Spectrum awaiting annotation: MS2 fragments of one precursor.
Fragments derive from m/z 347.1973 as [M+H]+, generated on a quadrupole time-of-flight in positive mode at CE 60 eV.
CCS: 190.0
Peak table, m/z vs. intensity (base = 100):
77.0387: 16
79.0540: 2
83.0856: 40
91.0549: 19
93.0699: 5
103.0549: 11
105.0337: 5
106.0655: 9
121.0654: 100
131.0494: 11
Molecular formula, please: C19H26N2O4
Structure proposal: COC(=O)CC(NC(=O)CNC(=O)C1CCCCC1)c1ccccc1
